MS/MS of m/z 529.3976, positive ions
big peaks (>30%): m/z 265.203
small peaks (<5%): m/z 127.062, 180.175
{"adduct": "[2M+H]+", "formula": "C14H24N4O", "precursor_ion": "C28H49N8O2+", "fragments": "265.203 C14H25N4O+; 180.175 C12H22N+", "smiles": "O=c1nc(CN2CCCC2CCC2CCCC2)[nH][nH]1", "instrument": "Bruker timsTOF Pro 2", "collision_energy": "stepped 20/40/60 eV", "ccs": "231.2"}
